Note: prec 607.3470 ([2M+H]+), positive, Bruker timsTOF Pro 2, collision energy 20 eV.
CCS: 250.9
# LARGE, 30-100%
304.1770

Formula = C15H21N5O2
Fragments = 304.1770 C15H22N5O2+
